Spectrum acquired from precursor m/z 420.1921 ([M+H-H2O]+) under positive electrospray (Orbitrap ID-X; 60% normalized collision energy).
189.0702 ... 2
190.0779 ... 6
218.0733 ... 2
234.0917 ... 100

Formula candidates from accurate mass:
C24H27N3O5 (+0.7 ppm), C12H30F2N7O6P (-2.1 ppm), C27H26F3NO (-2.9 ppm), C17H29F6N3OS (+4.2 ppm), C13H29F2N5O9 (+4.7 ppm); 71 CHNOPSFCl formulas within 5 ppm
Which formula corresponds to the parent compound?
C24H27N3O5
Write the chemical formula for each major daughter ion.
234.0917 C16H12NO+; 190.0779 C15H10+
Chemical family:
Benzene and substituted derivatives / Benzoic acids and derivatives
Structure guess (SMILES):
CC(O)C(NC(=O)c1ccc(C#Cc2ccc(CN3CCOCC3)cc2)cc1)C(=O)NO
